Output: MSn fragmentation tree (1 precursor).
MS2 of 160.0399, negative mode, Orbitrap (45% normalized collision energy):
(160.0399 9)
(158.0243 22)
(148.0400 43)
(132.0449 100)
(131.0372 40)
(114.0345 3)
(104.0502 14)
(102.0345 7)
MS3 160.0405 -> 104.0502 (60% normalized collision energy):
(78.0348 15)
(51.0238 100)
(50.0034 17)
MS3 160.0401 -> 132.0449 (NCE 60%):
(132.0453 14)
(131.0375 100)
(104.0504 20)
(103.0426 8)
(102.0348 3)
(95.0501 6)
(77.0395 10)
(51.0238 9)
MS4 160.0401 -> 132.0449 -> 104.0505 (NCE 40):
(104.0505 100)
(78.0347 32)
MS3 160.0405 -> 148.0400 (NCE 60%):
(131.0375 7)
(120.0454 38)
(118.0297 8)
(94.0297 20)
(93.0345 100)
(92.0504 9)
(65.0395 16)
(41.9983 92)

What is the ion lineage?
C9H6NO2- -(C2O2)-> C7H6N-
C9H6NO2- -(CO)-> C8H6NO- -(CO)-> C7H6N-
C9H6NO2- -(C)-> C8H6NO2-
1. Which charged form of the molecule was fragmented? [M-H]-
2. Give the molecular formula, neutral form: C9H7NO2
3. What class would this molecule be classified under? Indoles and derivatives / Hydroxyindoles
4. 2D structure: O=Cc1c[nH]c2cccc(O)c12
5. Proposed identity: 4-hydroxy-1H-indole-3-carbaldehyde
